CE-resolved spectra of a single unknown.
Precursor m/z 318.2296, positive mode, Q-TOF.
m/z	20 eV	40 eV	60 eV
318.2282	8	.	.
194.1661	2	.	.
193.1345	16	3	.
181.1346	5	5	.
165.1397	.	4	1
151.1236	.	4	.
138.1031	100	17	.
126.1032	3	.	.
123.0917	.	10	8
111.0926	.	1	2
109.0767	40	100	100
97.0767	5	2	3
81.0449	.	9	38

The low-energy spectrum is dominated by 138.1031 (C7H12N3+), the high-energy spectrum by 109.0767 (C6H9N2+).
Fragmented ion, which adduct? [M+H]+
Top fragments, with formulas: 193.1345 C11H17N2O+, 138.1031 C7H12N3+, 123.0917 C7H11N2+, 109.0767 C6H9N2+, 81.0449 C4H5N2+
Write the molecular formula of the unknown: C17H27N5O
Suggested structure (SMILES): CCn1ccnc1CNCC1CCOC1c1c(C)nn(C)c1C
